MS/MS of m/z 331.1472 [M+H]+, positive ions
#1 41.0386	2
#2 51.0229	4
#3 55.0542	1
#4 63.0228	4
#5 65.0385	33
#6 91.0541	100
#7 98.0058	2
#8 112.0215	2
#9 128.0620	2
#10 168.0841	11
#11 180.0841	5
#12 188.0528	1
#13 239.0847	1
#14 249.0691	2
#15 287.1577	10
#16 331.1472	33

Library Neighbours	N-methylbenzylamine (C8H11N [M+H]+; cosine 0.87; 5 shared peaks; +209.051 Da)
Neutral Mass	330.1402
Formula	C18H22N2O2S
Rdbe	9
Smiles	O=C(NCc1nc(C2CCCCC2)cs1)OCc1ccccc1
Name	benzyl ((4-cyclohexylthiazol-2-yl)methyl)carbamate
Instrument	Orbitrap ID-X, MSn scans merged into one pseudo-MS2
Collision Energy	merged NCE 20/30/40/60
